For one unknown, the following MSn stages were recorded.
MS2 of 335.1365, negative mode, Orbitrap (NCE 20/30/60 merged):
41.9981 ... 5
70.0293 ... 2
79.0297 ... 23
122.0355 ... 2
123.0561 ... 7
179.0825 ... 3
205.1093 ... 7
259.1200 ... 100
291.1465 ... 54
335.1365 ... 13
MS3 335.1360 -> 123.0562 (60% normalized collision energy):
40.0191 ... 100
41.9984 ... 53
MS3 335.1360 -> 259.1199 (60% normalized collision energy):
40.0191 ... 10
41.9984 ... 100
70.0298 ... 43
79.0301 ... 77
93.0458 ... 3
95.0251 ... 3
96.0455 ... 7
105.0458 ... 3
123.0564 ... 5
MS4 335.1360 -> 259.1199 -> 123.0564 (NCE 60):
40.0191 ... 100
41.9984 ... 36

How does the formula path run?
C15H19N4O5- -(C9H12N2O4)-> C6H7N2O-
C15H19N4O5- -(C2H4O3)-> C13H15N4O2- -(C7H8N2O)-> C6H7N2O-
1. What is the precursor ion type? [M-H]-
2. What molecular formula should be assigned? C15H20N4O5
3. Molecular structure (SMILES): O=C(CCOC)N1CCC(NC(=O)c2cnc(C(=O)O)cn2)CC1
